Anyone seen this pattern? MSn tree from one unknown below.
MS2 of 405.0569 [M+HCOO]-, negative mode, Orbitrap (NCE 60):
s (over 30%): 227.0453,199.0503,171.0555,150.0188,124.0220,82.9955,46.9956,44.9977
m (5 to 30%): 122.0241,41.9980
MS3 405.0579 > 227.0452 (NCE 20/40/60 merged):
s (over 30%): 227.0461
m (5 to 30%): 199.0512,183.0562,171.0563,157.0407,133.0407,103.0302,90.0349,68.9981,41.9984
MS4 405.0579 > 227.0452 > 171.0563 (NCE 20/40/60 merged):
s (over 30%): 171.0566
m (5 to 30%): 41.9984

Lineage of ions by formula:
C18H17N2O5S2- -(C6H10O2S2)-> C12H7N2O3- -(C2O2)-> C10H7N2O-
Question: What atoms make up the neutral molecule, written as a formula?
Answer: C17H16N2O3S2
Question: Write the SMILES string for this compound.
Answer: CSc1ncccc1C(=O)NCC(O)(c1ccoc1)c1cccs1
Question: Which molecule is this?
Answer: N-[2-(furan-3-yl)-2-hydroxy-2-(thiophen-2-yl)ethyl]-2-(methylsulfanyl)pyridine-3-carboxamide
